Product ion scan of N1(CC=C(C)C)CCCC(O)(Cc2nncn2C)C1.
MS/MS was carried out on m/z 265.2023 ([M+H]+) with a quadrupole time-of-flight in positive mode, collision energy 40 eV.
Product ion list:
-----
[69.071] 8 (C5H9+)
[80.050] 3 (C5H6N+)
[81.058] 3 (C5H7N+)
[82.066] 10 (C5H8N+)
[84.056] 23 (C3H6N3+)
[96.081] 100 (C6H10N+)
[98.072] 77 (C4H8N3+)
[100.076] 35 (C5H10NO+)
[110.072] 4 (C5H8N3+)
[112.076] 3 (C6H10NO+)
[121.077] 10 (C7H9N2+)
[134.072] 4 (C7H8N3+)
[138.103] 6 (C7H12N3+)
[150.103] 10 (C8H12N3+)
[152.119] 19 (C8H14N3+)
[162.103] 15 (C9H12N3+)
[179.130] 77 (C9H15N4+)
[197.140] 10 (C9H17N4O+)
-----
Ion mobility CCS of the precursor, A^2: 162.6
